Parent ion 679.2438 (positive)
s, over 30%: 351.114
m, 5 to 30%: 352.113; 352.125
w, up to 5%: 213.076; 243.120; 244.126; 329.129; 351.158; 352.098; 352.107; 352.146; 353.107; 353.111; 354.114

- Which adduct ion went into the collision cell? [2M+Na]+
- Formula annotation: C15H21FN2O3S
- Proposed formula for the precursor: C30H42F2N4NaO6S2+
- Unsaturation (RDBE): 6
- Instrument: Bruker timsTOF Pro 2
- Collision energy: 20/40/60 eV combined
- CCS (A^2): 253.9
